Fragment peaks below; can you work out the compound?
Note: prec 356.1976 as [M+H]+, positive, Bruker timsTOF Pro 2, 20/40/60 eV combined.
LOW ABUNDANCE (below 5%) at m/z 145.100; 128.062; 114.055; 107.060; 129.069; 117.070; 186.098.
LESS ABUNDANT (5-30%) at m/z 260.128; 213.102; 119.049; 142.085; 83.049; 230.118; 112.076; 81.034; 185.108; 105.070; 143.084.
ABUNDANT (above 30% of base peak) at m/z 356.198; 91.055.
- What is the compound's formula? C20H25N3O3
- Molecular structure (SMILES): Cc1cc(C)n(Cc2ccc(C(=O)N3CCOCC34CCOC4)cc2)n1
